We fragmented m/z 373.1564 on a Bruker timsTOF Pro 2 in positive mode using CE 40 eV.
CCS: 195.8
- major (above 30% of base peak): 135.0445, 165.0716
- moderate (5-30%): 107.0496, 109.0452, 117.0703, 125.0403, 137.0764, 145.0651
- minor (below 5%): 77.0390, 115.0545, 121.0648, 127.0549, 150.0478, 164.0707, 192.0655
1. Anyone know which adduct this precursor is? [M+H]+
2. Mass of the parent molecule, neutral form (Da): 372.1485
3. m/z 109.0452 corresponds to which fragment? C7H6F+
4. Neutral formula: C20H21FN2O4
5. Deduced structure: COc1cccc(C(=O)NCC(=O)NC2CCCOc3c(F)cccc32)c1
